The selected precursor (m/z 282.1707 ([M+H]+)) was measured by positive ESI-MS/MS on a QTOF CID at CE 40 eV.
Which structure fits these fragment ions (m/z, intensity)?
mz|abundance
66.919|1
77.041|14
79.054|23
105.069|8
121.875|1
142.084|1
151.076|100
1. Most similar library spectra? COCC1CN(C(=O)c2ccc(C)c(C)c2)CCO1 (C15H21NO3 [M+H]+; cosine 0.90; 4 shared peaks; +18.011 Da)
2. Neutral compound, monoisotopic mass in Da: 281.1627
3. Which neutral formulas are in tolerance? C8H23N7O2S (+0.1 ppm), C16H19N5 (-2.2 ppm), C15H23NO4 (+2.5 ppm), C9H24N5O3P (+6.2 ppm), C13H20FN5O (-6.3 ppm); 13 CHNOPSFCl formulas within 10 ppm
4. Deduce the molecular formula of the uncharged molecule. C15H23NO4
5. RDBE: 5
6. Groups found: amide; alcohol; furan
7. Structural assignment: Cc1oc(C(C)C)cc1C(=O)NCC1(O)CCOCC1
8. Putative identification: N-[(4-hydroxyoxan-4-yl)methyl]-2-methyl-5-(propan-2-yl)furan-3-carboxamide
